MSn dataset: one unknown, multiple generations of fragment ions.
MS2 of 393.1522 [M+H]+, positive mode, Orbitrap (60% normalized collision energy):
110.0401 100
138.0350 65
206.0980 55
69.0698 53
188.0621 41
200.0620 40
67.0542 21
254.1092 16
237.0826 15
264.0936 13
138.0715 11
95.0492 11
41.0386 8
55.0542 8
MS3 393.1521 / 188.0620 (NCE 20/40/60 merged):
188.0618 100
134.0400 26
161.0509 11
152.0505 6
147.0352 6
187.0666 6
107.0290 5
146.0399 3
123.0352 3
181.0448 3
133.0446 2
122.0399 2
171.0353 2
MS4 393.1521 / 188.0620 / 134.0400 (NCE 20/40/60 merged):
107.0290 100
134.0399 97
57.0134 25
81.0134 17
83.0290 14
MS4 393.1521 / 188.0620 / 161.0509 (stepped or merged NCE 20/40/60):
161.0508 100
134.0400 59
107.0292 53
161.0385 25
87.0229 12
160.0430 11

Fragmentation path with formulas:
C22H19F2N4O+, minus C12H12FNO gives C10H7FN3+, minus C2H2N2 gives C8H5FN+
C22H19F2N4O+, minus C12H12FNO gives C10H7FN3+, minus CHN gives C9H6FN2+
From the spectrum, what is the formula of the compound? C22H18F2N4O. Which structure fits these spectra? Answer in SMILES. N#Cc1cnc2ccc(F)cc2c1N1CCC(C(=O)Nc2ccc(F)cc2)CC1.
